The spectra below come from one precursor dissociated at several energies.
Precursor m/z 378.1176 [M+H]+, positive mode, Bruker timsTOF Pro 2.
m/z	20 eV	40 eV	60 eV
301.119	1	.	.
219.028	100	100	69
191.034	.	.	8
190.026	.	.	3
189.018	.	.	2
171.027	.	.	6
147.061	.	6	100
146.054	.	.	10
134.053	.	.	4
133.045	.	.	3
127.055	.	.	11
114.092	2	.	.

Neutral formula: C19H20FNO4S
2D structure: Cc1sc(C(=O)N(CC(=O)O)C2CCOCC2)cc1-c1ccc(F)cc1
